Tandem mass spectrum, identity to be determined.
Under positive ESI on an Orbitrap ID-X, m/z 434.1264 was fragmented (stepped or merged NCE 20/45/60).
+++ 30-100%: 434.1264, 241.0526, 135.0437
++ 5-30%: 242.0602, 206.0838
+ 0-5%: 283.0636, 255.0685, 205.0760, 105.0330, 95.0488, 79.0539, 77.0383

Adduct [M+H]+ -> M = 434.1264 - 1.0073 = 433.1191 Da
Mass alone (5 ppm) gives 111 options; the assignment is C24H20ClN3O3, error -0.5 ppm, RDBE 16.
Can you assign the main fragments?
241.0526 C14H10ClN2+, loss of C10H11NO3
206.0838 C14H10N2+, loss of C10H11ClNO3
135.0437 C8H7O2+, loss of C16H14ClN3O; methylenedioxybenzyl or methoxybenzoyl
79.0539 C6H7+, loss of C18H14ClN3O3
Fragment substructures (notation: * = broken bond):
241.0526 *Cc1c(-c2ccc(Cl)cc2)nc2ccccn12
206.0838 *Cc1c(-c2ccc(*)cc2)nc2ccccn12
135.0437 *Cc1ccc2c(c1)OCO2
79.0539 *c1ccc(*)cc1
Confirmed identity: N-[(2H-1,3-BENZODIOXOL-5-YL)METHYL]-3-[2-(4-CHLOROPHENYL)IMIDAZO[1,2-A]PYRIDIN-3-YL]PROPANAMIDE, C24H20ClN3O3, O=C(CCc1c(-c2ccc(Cl)cc2)nc2ccccn12)NCc1ccc2c(c1)OCO2
